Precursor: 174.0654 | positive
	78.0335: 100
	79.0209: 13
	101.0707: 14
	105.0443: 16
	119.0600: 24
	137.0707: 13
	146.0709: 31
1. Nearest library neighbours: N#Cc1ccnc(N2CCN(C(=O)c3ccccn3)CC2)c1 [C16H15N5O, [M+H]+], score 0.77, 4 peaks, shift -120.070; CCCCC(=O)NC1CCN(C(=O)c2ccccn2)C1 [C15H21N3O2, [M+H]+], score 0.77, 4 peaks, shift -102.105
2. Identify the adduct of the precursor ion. [M+H-H2O]+
3. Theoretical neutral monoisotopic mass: 191.0695
4. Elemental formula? C9H9N3O2
5. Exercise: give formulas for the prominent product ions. 146.0709 C8H8N3+
6. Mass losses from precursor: CO (carbon monoxide) to 146.0709
7. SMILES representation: Cc1cc(C)n2nc(C(=O)O)cc2n1
8. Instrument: Orbitrap ID-X
9. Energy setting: 30% (normalized)
